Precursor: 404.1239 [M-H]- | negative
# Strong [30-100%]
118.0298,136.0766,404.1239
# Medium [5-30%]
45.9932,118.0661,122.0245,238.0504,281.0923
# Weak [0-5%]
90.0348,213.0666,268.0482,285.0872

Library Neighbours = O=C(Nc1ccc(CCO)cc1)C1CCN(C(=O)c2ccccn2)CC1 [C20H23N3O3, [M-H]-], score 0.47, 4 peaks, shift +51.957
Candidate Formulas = C17H28ClN3O2S2 (+0.1 ppm), C25H24ClNS (-1.5 ppm), C22H19N3O5 (-3.2 ppm), C12H23ClF3N7OS (-3.4 ppm), C15H19N9O3S (-4.9 ppm); 81 CHNOPSFCl formulas within 5 ppm
Formula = C22H19N3O5
Fragments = 238.0504 C14H8NO3-; 136.0766 C8H10NO-; 118.0298 C7H4NO-
Class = Benzenoids > Benzene and substituted derivatives > Anilides
Smiles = OCCc1ccc(NC(=O)c2ccccc2NC(=O)c2ccc([N+](=O)[O-])cc2)cc1
Instrument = Orbitrap ID-X, MSn scans merged into one pseudo-MS2
Collision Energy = NCE 20/40/45/60 merged
